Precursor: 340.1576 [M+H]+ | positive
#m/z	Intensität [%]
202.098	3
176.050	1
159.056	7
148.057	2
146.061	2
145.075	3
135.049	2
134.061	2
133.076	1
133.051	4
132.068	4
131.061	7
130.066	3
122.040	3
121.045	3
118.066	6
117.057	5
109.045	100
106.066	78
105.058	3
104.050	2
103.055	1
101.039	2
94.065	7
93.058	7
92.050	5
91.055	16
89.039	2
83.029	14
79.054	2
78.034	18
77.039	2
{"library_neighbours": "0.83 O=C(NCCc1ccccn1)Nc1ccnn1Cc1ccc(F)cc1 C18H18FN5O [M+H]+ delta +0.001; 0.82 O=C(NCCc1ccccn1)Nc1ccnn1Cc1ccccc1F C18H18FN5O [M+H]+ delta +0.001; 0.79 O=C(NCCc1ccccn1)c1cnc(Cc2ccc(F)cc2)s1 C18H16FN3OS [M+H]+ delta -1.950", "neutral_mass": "339.1495", "formula": "C18H18FN5O", "fragments": "118.066 C8H8N+, 109.045 C7H6F+, 94.065 C6H8N+, 92.050 C6H6N+, 78.034 C5H4N+", "diagnostic_ions": "109.045 = fluorobenzyl; 77.039 = phenyl", "rdbe": "12", "smiles": "CN(CCc1ccccn1)C(=O)c1cn(Cc2cccc(F)c2)nn1", "instrument": "Bruker timsTOF Pro 2", "collision_energy": "60 eV", "ccs": "184.4"}
